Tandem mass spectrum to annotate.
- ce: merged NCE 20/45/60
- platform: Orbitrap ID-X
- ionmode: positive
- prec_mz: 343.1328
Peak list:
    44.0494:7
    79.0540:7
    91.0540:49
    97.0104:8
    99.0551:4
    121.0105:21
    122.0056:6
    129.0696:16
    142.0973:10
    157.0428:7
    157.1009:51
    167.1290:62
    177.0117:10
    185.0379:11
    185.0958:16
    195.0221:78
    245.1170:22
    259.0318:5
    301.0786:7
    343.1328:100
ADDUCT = [M+H]+
FORMULA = C16H18N6OS
GROUPS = amide, thiophene, pyrazole
SMILES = CC(C)c1nnc2n1CCN(C(=O)c1cc(-c3cccs3)[nH]n1)C2
NAME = 5-[3-(PROPAN-2-YL)-5H,6H,7H,8H-[1,2,4]TRIAZOLO[4,3-A]PYRAZINE-7-CARBONYL]-3-(THIOPHEN-2-YL)-1H-PYRAZOLE
